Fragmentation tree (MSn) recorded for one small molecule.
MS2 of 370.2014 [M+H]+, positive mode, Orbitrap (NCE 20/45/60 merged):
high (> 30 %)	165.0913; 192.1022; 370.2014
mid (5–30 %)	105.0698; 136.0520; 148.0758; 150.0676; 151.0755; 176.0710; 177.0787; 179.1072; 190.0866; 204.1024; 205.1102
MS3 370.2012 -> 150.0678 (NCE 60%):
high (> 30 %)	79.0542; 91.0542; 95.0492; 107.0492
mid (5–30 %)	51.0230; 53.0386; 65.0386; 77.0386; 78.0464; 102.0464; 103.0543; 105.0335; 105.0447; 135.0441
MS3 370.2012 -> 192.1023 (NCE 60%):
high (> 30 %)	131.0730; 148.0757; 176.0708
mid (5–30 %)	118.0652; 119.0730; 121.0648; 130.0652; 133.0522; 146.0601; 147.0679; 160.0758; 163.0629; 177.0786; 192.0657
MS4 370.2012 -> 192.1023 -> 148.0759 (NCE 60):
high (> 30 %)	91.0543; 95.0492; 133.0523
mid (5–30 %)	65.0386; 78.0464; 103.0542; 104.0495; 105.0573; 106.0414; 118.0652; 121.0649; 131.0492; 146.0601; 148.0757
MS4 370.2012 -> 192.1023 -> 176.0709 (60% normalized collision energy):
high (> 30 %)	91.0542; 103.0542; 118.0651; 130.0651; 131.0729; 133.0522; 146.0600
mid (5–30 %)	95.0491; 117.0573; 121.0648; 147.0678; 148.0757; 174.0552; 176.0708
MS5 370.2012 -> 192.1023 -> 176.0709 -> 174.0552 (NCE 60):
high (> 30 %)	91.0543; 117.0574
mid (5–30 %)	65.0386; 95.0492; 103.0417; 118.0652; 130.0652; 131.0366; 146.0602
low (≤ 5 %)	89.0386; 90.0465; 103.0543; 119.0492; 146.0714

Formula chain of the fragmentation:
C22H28NO4+ -(C13H18NO2)-> C9H10O2+
C22H28NO4+ -(C11H14O2)-> C11H14NO2+ -(C2H4O)-> C9H10NO+
C22H28NO4+ -(C11H14O2)-> C11H14NO2+ -(CH4)-> C10H10NO2+ -(H2)-> C10H8NO2+
{"formula": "C22H27NO4", "class": "Alkaloids and derivatives / Protoberberine alkaloids and derivatives", "smiles": "COc1cc2c(cc1OC)C1C(C)c3ccc(OC)c(OC)c3CN1CC2", "name": "Corydaline"}
